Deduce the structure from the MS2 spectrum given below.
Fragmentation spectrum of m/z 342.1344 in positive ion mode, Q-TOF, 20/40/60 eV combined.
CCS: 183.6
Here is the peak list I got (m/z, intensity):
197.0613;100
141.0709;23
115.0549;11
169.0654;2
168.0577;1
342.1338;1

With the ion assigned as [M+H]+, the free molecule has mass 342.1344 - 1.0073 = 341.1271.
Formula: C19H19NO5, +2.3 ppm, RDBE 11 (one of 57 candidates at 10 ppm).
Fragment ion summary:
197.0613 C13H9O2+, loss of C6H11NO3
141.0709 C11H9+, loss of C8H11NO5
The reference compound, O=C(O)CC1COCCN1C(=O)c1ccc(Oc2ccccc2)cc1, has the formula C19H19NO5.
